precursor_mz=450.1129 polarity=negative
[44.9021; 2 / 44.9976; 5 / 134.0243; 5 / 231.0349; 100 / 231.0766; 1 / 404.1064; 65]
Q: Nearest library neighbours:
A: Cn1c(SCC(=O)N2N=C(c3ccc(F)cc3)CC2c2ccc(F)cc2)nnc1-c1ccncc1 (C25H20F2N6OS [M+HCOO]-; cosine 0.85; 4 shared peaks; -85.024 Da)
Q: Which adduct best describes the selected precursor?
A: [M+HCOO]-
Q: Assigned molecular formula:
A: C22H19N3O3S
Q: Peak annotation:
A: 404.1064 C22H18N3O3S-, 134.0243 C7H4NO2-
Q: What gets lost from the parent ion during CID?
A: CH2O2 (formic acid from the adduct) to 404.1064
Q: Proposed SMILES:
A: c1ccc(CC(=O)Nc2ccc(OCc3nnc(-c4ccccc4C)o3)cc2)s1
Q: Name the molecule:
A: N-(4-{[5-(2-METHYLPHENYL)-1,3,4-OXADIAZOL-2-YL]METHOXY}PHENYL)-2-(THIOPHEN-2-YL)ACETAMIDE
Q: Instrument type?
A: Orbitrap ID-X
Q: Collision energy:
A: NCE 15%
